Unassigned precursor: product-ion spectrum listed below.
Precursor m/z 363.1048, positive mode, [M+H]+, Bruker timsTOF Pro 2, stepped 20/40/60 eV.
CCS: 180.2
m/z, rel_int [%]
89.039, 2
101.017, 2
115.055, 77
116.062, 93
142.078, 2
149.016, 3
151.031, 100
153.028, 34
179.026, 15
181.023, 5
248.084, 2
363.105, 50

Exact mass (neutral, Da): 362.0968. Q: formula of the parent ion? C17H20ClN4OS+. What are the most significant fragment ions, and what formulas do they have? 151.031 C9H8Cl+, 116.062 C9H8+, 115.055 C9H7+. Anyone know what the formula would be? C17H19ClN4OS. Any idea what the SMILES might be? Cc1nsc(N2CCN(C(=O)C3(c4ccc(Cl)cc4)CC3)CC2)n1.
